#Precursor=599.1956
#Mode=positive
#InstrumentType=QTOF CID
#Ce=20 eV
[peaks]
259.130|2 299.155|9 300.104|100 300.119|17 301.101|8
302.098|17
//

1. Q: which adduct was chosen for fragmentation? [2M+H]+
2. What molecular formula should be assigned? C12H17N3O4S
